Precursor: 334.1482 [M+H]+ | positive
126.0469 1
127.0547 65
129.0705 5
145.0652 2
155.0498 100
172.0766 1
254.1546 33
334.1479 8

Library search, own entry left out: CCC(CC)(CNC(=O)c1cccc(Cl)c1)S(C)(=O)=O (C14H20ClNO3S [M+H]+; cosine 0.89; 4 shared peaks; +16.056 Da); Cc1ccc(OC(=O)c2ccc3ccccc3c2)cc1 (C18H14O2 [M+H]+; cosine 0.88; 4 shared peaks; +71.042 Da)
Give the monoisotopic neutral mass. 333.1399
Which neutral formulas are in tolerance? C14H22F2N3O2P (-2.5 ppm), C18H23NO3S (+3.2 ppm), C14H23NO8 (-4.3 ppm), C10H20ClN9O2 (-5.8 ppm), C12H26Cl2FN3O2 (+6.9 ppm); 45 CHNOPSFCl formulas within 10 ppm
Best-fit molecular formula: C18H23NO3S
Ion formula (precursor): C18H24NO3S+
Major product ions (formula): 254.1546 C17H20NO+, 155.0498 C11H7O+, 129.0705 C10H9+, 127.0547 C10H7+
In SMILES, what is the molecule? c12ccccc1ccc(C(=O)NCC(CC)(CC)S(C)(=O)=O)c2
Instrument: Bruker timsTOF Pro 2
Energy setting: stepped 20/40/60 eV
Collision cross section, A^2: 178.7
